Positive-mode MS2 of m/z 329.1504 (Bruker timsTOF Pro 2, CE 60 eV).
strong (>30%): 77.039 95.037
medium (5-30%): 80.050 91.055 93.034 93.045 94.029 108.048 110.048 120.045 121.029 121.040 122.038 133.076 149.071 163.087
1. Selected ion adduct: [M+H]+
2. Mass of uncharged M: 328.1423
3. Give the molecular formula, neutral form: C18H20N2O4
4. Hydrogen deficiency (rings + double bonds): 10
5. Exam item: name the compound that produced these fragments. 2-(2-ethoxyphenoxy)-1-{3-methyl-1H,2H,3H-pyrido[2,3-b][1,4]oxazin-1-yl}ethan-1-one
6. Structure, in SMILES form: CCOc1ccccc1OCC(=O)N1CC(C)Oc2ncccc21
